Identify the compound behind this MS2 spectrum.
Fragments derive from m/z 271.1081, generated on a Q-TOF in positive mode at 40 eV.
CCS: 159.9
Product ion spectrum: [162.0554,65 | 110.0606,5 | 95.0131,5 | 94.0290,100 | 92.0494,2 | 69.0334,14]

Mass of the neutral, [M+H]+ basis: 271.1081 - 1.0073 = 270.1008 Da
Within 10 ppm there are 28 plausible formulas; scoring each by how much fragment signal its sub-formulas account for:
C8H14N8OS -1.1 ppm, 100%
C15H14N2O3 +1.4 ppm, 100%
C12H15FN2O4 -2.8 ppm, 100%
C10H15ClN6O +4.6 ppm, 100%
C9H15N6O2P +5.2 ppm, 100%
Coverage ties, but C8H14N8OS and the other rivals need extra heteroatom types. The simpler C15H14N2O3 is right (+1.4 ppm; RDBE 10).
Going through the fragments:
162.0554 C9H8NO2+, loss of C6H7NO
110.0606 C6H8NO+, loss of C9H7NO2
94.0290 C5H4NO+, loss of C10H11NO2
69.0334 C4H5O+, loss of C11H10N2O2
With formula C15H14N2O3, the structure that explains the spectrum is n1c(-c2ccco2)oc(C)c1Cn1ccc(C)cc1=O.
